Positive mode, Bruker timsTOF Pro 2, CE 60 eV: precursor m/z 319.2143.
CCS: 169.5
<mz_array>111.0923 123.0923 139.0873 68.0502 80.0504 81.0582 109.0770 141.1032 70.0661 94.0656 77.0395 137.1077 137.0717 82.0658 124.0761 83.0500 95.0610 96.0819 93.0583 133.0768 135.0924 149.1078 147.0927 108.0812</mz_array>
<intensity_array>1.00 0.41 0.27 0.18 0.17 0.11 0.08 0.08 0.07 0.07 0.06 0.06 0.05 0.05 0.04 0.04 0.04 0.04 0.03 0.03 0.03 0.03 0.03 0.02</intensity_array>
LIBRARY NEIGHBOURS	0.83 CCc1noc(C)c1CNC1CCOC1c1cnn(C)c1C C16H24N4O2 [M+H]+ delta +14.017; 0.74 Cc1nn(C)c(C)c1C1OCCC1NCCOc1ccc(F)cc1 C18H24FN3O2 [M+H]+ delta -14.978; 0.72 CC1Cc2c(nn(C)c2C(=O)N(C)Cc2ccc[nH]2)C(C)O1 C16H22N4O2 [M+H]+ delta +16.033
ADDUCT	[M+H]+
FORMULA	C17H26N4O2
FRAGMENTS	139.0873 C7H11N2O+; 123.0923 C7H11N2+; 111.0923 C6H11N2+; 80.0504 C5H6N+; 68.0502 C4H6N+
RDBE	7
SMILES	CCc1onc(C)c1CNC1CCOC1c1c(C)nn(C)c1C
